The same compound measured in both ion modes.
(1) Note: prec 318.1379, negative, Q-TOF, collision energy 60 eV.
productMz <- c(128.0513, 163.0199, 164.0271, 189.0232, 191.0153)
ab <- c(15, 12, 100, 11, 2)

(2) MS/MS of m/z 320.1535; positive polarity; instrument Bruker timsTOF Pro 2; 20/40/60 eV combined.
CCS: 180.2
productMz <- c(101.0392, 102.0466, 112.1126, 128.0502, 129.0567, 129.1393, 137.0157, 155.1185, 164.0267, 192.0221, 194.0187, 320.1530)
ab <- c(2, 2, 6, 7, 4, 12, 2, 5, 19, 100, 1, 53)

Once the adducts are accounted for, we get 319.1452 from 318.1379 as [M-H]-, 319.1462 from 320.1535 as [M+H]+.
Give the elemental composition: C17H22ClN3O
Formula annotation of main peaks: from the [M+H]+ precursor, 192.0221 C10H7ClNO+; 164.0267 C9H7ClN+; 129.1393 C7H17N2+; 128.0502 C9H6N+; 112.1126 C7H14N+
Tentative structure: Cc1[nH]c2ccc(Cl)cc2c1C(=O)NCC1(C)CCCNC1
